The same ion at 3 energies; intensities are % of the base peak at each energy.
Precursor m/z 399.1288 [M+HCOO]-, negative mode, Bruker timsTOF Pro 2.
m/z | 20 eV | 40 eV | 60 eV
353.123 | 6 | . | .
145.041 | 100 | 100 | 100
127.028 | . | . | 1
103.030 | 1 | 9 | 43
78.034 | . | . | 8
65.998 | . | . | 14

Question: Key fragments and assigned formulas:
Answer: 145.041 C8H5N2O-; 103.030 C6H3N2-; 65.998 C3NO-
Question: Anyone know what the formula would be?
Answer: C16H17F3N4O2
Question: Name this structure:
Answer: 5-(pyridin-4-yl)-N-[1-(2,2,2-trifluoroethyl)piperidin-4-yl]-1,2-oxazole-3-carboxamide
Question: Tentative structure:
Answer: O=C(NC1CCN(CC(F)(F)F)CC1)c1cc(-c2ccncc2)on1
